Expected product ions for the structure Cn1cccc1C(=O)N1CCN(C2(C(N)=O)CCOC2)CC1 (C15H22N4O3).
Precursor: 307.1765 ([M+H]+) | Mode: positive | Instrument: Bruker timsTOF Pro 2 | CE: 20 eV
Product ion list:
307.1770: 43.2% <C15H23N4O3+>
262.1555: 29.5% <C14H20N3O2+>
226.1192: 6.4% <C10H16N3O3+>
198.1243: 8.6% <C9H16N3O2+>
182.1294: 5.3% <C9H16N3O+>
181.0974: 3.1% <C9H13N2O2+>
155.1181: 2.7% <C8H15N2O+>
108.0448: 100.0% <C6H6NO+>
CCS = 173.2
